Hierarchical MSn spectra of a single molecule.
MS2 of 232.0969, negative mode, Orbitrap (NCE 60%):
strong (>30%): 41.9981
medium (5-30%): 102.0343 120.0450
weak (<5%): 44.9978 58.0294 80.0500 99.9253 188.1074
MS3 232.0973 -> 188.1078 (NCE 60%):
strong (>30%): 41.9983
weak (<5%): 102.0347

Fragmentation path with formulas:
C13H14NO3- -(CO2)-> C12H14NO-
What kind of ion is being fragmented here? [M-H]-
Identify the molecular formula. C13H15NO3
Write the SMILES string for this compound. N1(C(=O)c2ccccc2)CCCC(C(=O)O)C1
